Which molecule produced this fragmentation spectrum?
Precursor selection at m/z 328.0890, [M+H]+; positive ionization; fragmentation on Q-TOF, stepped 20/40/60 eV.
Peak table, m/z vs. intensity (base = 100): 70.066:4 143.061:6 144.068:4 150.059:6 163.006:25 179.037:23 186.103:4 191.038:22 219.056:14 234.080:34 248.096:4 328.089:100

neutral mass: 327.0808
fragments: 234.080 C12H13ClN3+; 191.038 C10H8ClN2+; 179.037 C9H8ClN2+; 163.006 C8H4ClN2+; 143.061 C9H7N2+
formula: C14H18ClN3O2S
rdbe: 7
groups: sulfone; tertiary amine; aniline nitrogen; nitrile; benzene ring; piperazine; aryl chloride
smiles: C1CN(CCS(C)(=O)=O)CCN1c1ccc(C#N)cc1Cl
